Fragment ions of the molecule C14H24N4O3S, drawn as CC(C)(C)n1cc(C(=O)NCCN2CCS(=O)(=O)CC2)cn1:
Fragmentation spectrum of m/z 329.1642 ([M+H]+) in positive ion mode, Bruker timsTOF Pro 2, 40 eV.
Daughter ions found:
95.024 100
138.067 77
151.087 6
194.129 9
Collision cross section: 186.3
